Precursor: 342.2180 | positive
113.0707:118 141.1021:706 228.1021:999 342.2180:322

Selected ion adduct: [M+H]+
Chemical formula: C20H27N3O2
PRECURSOR_FORMULA: C20H28N3O2+
Give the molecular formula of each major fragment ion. 228.1021 C14H14NO2+; 141.1021 C7H13N2O+; 113.0707 C5H9N2O+
2D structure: CCn1cc(-c2ccc(OC)cc2)cc1C(=O)N1CCCN(C)CC1
Compound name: 1-[1-ETHYL-4-(4-METHOXYPHENYL)-1H-PYRROLE-2-CARBONYL]-4-METHYL-1,4-DIAZEPANE
Instrument: Orbitrap ID-X
Energy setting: NCE 20%
